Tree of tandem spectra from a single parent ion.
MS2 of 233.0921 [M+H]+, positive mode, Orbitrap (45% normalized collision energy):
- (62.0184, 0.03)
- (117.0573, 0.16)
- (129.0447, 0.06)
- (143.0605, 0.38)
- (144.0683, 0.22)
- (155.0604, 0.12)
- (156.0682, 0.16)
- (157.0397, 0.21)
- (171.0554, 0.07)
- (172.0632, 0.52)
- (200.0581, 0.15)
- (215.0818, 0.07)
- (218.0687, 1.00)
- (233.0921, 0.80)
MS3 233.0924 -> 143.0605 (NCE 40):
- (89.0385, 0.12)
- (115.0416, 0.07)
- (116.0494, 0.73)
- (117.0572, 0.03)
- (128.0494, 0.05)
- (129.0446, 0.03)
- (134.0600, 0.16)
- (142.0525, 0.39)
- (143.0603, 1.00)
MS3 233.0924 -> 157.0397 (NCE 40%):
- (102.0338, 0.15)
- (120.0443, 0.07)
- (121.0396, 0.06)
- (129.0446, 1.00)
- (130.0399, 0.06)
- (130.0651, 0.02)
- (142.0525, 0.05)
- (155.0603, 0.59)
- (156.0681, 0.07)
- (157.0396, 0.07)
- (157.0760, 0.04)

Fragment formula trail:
C12H13N2O3+ -(C3H6O3)-> C9H7N2+
C12H13N2O3+ -(C3H8O2)-> C9H5N2O+
Formula: C12H12N2O3
Smiles: COc1ccc(C)cc1-n1ccc(C(=O)O)n1
